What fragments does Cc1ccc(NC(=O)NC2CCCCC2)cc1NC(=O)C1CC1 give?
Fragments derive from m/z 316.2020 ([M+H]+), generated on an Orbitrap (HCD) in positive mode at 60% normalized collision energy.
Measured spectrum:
strong (>30%): 149.0706 [C8H9N2O+] 123.0912 [C7H11N2+] 69.0331 [C4H5O+] 83.0851 [C6H11+] 55.0539 [C4H7+]
medium (5-30%): 175.0499 [C9H7N2O2+] 217.0968 [C12H13N2O2+] 100.1116 [C6H14N+] 106.0647 [C7H8N+] 147.0550 [C8H7N2O+] 121.0755 [C7H9N2+] 108.0677 [C6H8N2+] 124.0753 [C7H10NO+] 189.1017 [C11H13N2O+] 132.0444 [C8H6NO+] 68.0493 [C4H6N+]
